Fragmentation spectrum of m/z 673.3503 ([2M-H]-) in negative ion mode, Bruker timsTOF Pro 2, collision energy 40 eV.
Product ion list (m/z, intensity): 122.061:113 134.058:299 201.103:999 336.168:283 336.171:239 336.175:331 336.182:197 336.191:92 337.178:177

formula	C20H23N3O2
smiles	CCCn1cc(C(=O)NCc2c(C)cc(C)[nH]c2=O)c2ccccc21
